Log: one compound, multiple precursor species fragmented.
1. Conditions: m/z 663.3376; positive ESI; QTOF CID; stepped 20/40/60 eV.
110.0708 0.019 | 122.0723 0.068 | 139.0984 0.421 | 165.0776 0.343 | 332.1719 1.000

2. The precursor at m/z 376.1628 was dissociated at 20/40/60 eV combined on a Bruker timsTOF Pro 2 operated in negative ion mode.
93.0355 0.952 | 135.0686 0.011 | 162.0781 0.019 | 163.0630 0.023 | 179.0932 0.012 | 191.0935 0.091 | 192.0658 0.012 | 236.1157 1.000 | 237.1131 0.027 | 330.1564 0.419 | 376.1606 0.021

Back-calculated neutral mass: 331.1652 from 663.3376 as [2M+H]+; 331.1646 from 376.1628 as [M+HCOO]-.
{"formula": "C16H21N5O3", "fragments": "from the [M+HCOO]- precursor, 330.1564 C16H20N5O3-, 236.1157 C10H14N5O2-, 191.0935 C9H11N4O-, 93.0355 C6H5O-", "smiles": "O=C(NCc1nnc2n1CCC2)NCC(O)COc1ccccc1", "name": "1-(2-hydroxy-3-phenoxypropyl)-3-({5H,6H,7H-pyrrolo[2,1-c][1,2,4]triazol-3-yl}methyl)urea"}
